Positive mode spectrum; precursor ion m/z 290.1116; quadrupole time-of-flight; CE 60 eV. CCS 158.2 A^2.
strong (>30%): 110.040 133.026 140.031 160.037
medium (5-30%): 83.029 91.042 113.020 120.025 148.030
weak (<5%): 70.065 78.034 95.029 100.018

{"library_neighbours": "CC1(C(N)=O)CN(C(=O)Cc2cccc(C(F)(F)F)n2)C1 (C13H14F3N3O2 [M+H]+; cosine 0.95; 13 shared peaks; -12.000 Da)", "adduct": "[M+H]+", "neutral_mass": "289.1038", "formula": "C12H14F3N3O2", "fragments": "160.037 C7H5F3N+; 140.031 C7H4F2N+; 120.025 C7H3FN+; 113.020 C6H3F2+; 110.040 C6H5FN+", "rdbe": "6", "smiles": "O=C(NCc1cccc(C(F)(F)F)n1)NC1CC1CO", "name": "3-[(1R,2R)-2-(hydroxymethyl)cyclopropyl]-1-{[6-(trifluoromethyl)pyridin-2-yl]methyl}urea"}
